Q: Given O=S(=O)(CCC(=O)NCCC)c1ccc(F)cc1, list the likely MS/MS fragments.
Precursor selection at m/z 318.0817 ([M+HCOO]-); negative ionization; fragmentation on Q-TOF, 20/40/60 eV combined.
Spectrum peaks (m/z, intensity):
95.030,"50"(C6H4F-) 158.992,"100"(C6H4FO2S-) 272.075,"13"(C12H15FNO3S-)
CCS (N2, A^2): 166.9
